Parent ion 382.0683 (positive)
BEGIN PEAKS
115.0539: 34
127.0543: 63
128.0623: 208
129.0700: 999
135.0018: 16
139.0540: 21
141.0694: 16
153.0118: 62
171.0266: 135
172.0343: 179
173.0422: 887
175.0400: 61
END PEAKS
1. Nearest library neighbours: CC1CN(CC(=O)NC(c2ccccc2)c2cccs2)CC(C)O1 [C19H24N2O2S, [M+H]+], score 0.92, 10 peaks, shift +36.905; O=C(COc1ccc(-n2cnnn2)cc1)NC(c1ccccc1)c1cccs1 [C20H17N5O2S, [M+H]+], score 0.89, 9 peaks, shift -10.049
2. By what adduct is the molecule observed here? [M+H]+
3. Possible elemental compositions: C11H17ClFN7OS2 (+0.4 ppm), C19H15N3O2S2 (+1.2 ppm), C11H18ClF2NO9 (-7.3 ppm); 166 CHNOPSFCl formulas within 10 ppm
4. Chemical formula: C19H15N3O2S2
5. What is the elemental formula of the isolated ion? C19H16N3O2S2+
6. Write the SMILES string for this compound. O=C(Cn1cnc2ccsc2c1=O)NC(c1ccccc1)c1cccs1
7. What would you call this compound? 2-{4-oxo-3H,4H-thieno[3,2-d]pyrimidin-3-yl}-N-[phenyl(thiophen-2-yl)methyl]acetamide
8. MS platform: Bruker timsTOF Pro 2
9. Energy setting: 60 eV
10. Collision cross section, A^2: 194.7
